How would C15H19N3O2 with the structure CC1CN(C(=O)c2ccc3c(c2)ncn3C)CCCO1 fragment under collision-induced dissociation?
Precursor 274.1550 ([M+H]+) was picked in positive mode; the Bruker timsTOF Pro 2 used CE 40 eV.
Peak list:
data = {92.050: (6, "C6H6N+"), 131.061: (38, "C8H7N2+"), 132.068: (48, "C8H8N2+"), 146.084: 5, 159.056: (100, "C9H7N2O+"), 161.071: (24, "C9H9N2O+"), 188.082: (15, "C10H10N3O+"), 202.098: (5, "C11H12N3O+"), 274.155: (94, "C15H20N3O2+")}
